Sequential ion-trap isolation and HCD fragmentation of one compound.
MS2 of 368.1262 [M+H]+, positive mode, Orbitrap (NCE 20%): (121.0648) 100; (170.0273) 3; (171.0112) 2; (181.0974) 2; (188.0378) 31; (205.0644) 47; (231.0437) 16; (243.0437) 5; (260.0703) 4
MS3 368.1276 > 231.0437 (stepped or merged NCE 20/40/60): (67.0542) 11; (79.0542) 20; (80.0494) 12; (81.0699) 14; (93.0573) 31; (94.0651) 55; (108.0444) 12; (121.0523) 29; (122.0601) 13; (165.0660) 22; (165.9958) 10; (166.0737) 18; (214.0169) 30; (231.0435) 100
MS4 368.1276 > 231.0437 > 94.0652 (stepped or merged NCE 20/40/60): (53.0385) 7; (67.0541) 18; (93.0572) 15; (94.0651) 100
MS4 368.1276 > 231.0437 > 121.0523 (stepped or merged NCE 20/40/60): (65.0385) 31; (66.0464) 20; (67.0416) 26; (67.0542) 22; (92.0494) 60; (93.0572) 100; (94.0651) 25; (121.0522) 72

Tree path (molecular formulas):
C16H22N3O5S+ -(C8H11NO)-> C8H11N2O4S+ -(C2H3NO4S)-> C6H8N+
C16H22N3O5S+ -(C8H11NO)-> C8H11N2O4S+ -(CH4NO3S)-> C7H7NO+
Formula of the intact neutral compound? C16H21N3O5S
Best-matching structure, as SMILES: COc1ccc(CNC(=O)N2CC3(C2)C(C(N)=O)CCS3(=O)=O)cc1
What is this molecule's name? N2-[(4-methoxyphenyl)methyl]-5,5-dioxo-5lambda6-thia-2-azaspiro[3.4]octane-2,8-dicarboxamide
